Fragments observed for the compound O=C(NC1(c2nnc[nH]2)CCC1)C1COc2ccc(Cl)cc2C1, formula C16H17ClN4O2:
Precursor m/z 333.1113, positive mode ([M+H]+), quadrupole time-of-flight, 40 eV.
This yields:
# tall [above 30% of base peak]
122.0718
# medium [5-30%]
95.0605,78.0340,167.0264,139.0314,107.0481
# short [below 5%]
103.0543,132.0577,120.0562,181.0651
